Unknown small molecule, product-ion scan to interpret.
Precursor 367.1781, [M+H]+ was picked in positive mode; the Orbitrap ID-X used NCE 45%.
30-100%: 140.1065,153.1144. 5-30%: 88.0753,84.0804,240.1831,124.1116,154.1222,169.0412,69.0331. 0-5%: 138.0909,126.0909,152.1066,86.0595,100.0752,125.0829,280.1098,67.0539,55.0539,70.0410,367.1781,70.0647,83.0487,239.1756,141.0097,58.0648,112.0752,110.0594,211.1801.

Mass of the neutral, [M+H]+ basis: 367.1781 - 1.0073 = 366.1708 Da
formula_candidates=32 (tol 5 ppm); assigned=C19H27ClN2O3; error=-0.5 ppm; rdbe=7
Fragment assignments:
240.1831 C13H24N2O2+, loss of C6H4ClO
153.1144 C9H15NO+, loss of C10H13ClNO2
140.1065 C8H14NO+, loss of C11H14ClNO2
88.0753 C4H10NO+, loss of C15H18ClNO2
84.0804 C5H10N+, loss of C14H18ClNO3
Cleaved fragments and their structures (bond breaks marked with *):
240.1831 *C(C)(C)C(=O)NCC1(N2CCOCC2)CCC1
153.1144 *CC1(N2CCOCC2)CCC1
140.1065 *C1(N2CCOCC2)CCC1
88.0753 *N1CCOCC1
We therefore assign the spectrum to CC(C)(Oc1ccc(Cl)cc1)C(=O)NCC1(N2CCOCC2)CCC1, a compound of formula C19H27ClN2O3.
